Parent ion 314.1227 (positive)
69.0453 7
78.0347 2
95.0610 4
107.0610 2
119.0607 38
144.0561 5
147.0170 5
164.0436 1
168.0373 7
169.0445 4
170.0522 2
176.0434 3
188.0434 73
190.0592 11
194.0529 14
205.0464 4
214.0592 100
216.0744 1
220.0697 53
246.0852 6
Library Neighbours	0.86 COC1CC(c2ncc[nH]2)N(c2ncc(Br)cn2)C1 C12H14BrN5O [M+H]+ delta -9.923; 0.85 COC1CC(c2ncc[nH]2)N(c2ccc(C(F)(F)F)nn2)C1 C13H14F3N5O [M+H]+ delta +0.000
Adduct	[M+H]+
Formula	C13H14F3N5O
Fragments	220.0697 C8H9F3N3O+; 214.0592 C9H7F3N3+; 188.0434 C7H5F3N3+
Name	2-[(4R)-2-(1H-imidazol-2-yl)-4-methoxypyrrolidin-1-yl]-4-(trifluoromethyl)pyrimidine
Smiles	COC1CC(c2ncc[nH]2)N(c2nccc(C(F)(F)F)n2)C1
Instrument	Bruker timsTOF Pro 2
Collision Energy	40 eV
Ccs	163.6
